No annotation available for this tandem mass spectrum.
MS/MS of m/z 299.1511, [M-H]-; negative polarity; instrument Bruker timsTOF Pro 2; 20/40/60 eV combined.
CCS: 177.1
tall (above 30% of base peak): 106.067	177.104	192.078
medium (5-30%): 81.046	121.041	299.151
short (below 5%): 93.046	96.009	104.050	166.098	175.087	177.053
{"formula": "C16H20N4O2", "smiles": "Cc1ccc(NC(=O)CN(C)C(=O)Cn2ccnc2C)cc1"}
